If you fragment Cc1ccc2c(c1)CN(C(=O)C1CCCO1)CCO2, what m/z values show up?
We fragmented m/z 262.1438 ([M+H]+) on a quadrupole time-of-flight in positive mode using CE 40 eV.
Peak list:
m/z (Th): 71.0499 72.0448 91.0546 100.0399 105.0705 119.0860 121.0651 140.0715 142.0868 147.0809 164.1077
Relative: 51 21 4 3 3 9 13 2 100 5 4
